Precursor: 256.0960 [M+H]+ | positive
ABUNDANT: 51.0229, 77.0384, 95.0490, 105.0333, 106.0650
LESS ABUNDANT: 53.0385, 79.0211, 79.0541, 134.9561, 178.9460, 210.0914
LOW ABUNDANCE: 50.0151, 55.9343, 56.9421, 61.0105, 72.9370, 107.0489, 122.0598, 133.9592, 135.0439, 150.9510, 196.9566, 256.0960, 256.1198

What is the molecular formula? C15H13NO3
What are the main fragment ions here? 210.0914 C14H12NO+; 106.0650 C7H8N+; 105.0333 C7H5O+; 79.0541 C6H7+; 77.0384 C6H5+
Can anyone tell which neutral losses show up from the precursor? CH2O2 (formic acid (or H2O + CO)) to 210.0914
Molecule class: Benzenoids > Benzene and substituted derivatives > Benzoic acids and derivatives
SMILES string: O=C(NC(C(=O)O)c1ccccc1)c1ccccc1
Compound: 2-Benzamido-2-phenylacetic acid
MS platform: Orbitrap ID-X, MSn scans merged into one pseudo-MS2
CE: merged NCE 15/20/40/60
